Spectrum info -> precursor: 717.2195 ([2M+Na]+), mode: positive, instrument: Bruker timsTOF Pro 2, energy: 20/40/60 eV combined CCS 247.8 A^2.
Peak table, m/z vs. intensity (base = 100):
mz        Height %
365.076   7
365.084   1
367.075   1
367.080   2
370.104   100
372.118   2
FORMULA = C16H17F4NO3
RDBE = 7
